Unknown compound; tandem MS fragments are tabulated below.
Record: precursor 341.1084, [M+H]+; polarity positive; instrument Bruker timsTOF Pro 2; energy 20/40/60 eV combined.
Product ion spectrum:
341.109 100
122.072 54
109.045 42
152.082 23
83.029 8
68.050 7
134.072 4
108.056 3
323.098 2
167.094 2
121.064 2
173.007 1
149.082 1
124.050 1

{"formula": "C14H17FN4O3S", "smiles": "O=S(=O)(NCc1nnc(C2CCOC2)[nH]1)c1cccc(F)c1C"}
